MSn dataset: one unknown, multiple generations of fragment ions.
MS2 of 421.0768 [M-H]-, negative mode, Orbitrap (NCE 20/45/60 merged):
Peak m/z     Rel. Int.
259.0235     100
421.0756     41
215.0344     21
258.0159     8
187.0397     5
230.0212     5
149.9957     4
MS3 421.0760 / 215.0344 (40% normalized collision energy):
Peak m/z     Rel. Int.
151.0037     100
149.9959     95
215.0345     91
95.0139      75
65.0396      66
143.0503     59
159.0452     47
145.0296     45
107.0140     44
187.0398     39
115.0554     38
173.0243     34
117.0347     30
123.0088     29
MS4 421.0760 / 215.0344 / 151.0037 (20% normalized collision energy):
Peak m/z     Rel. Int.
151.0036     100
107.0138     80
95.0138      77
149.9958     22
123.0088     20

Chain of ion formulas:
C19H17O11-, minus C7H10O7 gives C12H7O4-
- Give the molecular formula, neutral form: C19H18O11
- Assigned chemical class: Organoheterocyclic compounds > Benzopyrans > 1-benzopyrans
- Output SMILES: c12c(O)ccc(O)c1oc1cc(OC3OC(CO)C(O)C(O)C3O)cc(O)c1c2=O
